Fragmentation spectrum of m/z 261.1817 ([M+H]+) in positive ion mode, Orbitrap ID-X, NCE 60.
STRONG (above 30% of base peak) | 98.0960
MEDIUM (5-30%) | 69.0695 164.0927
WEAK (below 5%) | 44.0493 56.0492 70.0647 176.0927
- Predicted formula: C13H20N6
- What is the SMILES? CN(CC1CCNCC1)c1ncnc2c1cnn2C
